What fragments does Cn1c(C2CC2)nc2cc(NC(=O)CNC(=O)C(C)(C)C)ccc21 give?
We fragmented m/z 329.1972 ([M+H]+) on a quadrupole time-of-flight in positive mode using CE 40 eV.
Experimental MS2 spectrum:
147.080 <3> / 173.096 <5> / 188.119 <100> (C11H14N3+) / 198.102 <3> (C12H12N3+) / 200.119 <15> (C12H14N3+) / 214.098 <5> (C12H12N3O+) / 228.113 <2> (C13H14N3O+) / 245.140 <8> (C13H17N4O+)
Collision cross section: 191.0
